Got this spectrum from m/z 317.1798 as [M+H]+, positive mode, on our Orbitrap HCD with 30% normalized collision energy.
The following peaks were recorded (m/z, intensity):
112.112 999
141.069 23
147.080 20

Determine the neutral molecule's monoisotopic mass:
316.1722
Product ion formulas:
112.112 C7H14N+
What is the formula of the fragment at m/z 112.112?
C7H14N+
Neutral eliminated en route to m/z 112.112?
C10H11N3S
Molecular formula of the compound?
C17H24N4S
SMILES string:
Cc1ccc(-c2nnc(SCCN3CCCCC3)n2C)cc1
